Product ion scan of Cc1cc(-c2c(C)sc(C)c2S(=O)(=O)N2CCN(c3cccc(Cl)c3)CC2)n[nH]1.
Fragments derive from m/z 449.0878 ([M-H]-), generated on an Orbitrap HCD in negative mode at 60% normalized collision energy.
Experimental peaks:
<peaks>
m/z 64.970 (I=11) = HO2S-
m/z 126.011 (I=7) = C6H5ClN-
m/z 145.077 (I=7) = C9H9N2-
m/z 157.077 (I=15)
m/z 176.041 (I=11) = C9H8N2S-
m/z 189.048 (I=6)
m/z 191.064 (I=100) = C10H11N2S-
m/z 205.044 (I=6) = C10H9N2OS-
</peaks>
